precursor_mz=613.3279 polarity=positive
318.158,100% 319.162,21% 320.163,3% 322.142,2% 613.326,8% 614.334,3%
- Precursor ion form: [2M+Na]+
- Which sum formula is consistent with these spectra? C18H21N3O
- Formula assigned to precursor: C36H42N6NaO2+
- RDBE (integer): 10
- Instrument: Bruker timsTOF Pro 2
- Which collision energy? 20 eV
- CCS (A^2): 252.6
